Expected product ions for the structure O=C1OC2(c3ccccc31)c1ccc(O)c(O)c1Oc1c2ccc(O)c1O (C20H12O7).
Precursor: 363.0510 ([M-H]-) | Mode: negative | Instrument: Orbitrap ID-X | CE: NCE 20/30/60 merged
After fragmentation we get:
intense:
301.049 [C19H9O4-], 319.060 [C19H11O5-], 363.050 [C20H11O7-]
moderate:
95.013 [C5H3O2-], 123.008 [C6H3O3-], 217.065, 245.060, 318.052 [C19H10O5-]
